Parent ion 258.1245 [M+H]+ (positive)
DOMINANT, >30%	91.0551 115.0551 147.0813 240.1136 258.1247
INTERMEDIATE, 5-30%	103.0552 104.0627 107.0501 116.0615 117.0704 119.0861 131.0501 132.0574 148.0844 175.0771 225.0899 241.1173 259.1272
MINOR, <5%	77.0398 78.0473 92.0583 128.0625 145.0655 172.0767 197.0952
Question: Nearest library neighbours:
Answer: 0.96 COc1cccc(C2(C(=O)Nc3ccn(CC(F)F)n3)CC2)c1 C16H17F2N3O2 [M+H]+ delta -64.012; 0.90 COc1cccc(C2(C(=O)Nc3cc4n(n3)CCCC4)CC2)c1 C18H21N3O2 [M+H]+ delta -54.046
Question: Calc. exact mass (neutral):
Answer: 257.1164
Question: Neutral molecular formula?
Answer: C14H15N3O2
Question: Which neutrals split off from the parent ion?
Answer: H2O (water) to 240.1136
Question: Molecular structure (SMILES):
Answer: COc1cccc(C2(C(=O)Nc3cc[nH]n3)CC2)c1
Question: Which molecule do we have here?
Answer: 1-(3-methoxyphenyl)-N-(1H-pyrazol-3-yl)cyclopropane-1-carboxamide
Question: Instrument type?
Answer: Bruker timsTOF Pro 2
Question: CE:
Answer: 20/40/60 eV combined
Question: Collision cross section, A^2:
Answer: 159.3
